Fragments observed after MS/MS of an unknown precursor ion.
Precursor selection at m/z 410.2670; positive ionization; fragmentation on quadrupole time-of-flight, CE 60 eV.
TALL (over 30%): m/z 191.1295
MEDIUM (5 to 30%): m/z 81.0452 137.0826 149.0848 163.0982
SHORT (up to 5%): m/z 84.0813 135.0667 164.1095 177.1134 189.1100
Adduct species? [M+H]+. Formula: C22H31N7O. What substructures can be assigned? amide; aniline nitrogen; pyridine; piperidine; pyrrolidine; pyrimidine. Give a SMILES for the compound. CNc1cc(N2CCCC2CNc2ccc(C(=O)N3CCC(C)CC3)cn2)ncn1. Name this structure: N-methyl-6-[2-({[5-(4-methylpiperidine-1-carbonyl)pyridin-2-yl]amino}methyl)pyrrolidin-1-yl]pyrimidin-4-amine.
